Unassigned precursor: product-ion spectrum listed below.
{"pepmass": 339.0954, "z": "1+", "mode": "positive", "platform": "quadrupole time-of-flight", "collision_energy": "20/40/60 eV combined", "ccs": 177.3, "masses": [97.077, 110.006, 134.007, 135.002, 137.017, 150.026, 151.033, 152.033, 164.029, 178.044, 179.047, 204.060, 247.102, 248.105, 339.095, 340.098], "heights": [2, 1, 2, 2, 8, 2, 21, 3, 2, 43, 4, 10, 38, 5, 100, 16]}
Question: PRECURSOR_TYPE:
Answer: [M+H]+
Question: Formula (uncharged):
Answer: C14H18N4O2S2
Question: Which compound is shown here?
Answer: 3-(4-{thieno[3,2-d]pyrimidin-4-yl}piperazin-1-yl)-1lambda6-thiolane-1,1-dione
Question: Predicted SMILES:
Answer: O=S1(=O)CCC(N2CCN(c3ncnc4ccsc34)CC2)C1
